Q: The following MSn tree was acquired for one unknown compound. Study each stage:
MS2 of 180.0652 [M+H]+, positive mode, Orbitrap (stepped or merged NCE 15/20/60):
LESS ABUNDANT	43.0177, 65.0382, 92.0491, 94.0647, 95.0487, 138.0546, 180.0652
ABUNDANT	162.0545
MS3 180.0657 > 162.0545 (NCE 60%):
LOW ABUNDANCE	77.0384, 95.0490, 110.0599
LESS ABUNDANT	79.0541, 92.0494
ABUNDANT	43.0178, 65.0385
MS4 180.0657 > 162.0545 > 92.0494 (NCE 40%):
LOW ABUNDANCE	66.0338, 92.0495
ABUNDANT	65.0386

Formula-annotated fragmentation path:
C9H10NO3+ -(H2O)-> C9H8NO2+ -(C3H2O2)-> C6H6N+
Formula	C9H9NO3
Smiles	CC(=O)Nc1cccc(C(=O)O)c1
Name	3-Acetamidobenzoic acid
